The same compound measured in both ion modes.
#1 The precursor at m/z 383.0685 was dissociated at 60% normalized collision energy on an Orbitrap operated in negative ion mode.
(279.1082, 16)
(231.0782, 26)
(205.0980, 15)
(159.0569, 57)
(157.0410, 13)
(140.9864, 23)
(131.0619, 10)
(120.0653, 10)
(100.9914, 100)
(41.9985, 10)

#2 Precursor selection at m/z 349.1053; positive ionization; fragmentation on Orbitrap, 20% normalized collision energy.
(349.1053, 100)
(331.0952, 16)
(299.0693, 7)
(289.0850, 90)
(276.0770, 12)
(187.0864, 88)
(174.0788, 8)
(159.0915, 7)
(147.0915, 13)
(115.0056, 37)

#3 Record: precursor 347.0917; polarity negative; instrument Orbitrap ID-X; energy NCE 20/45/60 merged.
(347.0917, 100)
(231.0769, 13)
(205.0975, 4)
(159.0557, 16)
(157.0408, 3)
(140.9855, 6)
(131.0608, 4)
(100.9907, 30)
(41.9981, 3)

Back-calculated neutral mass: 348.0991 from 383.0685 as [M+Cl]-; 348.0980 from 349.1053 as [M+H]+; 348.0990 from 347.0917 as [M-H]-.
FORMULA: C16H17ClN4O3
FRAGMENTS: from the [M-H]- precursor, 231.0769 C12H11N2O3-; 205.0975 C11H13N2O2-; 159.0557 C9H7N2O-; 140.9855 C5H2ClN2O-; 100.9907 C3H2ClN2-
SMILES: COCC(=O)N1CCc2cc(NC(=O)Cn3cc(Cl)cn3)ccc21
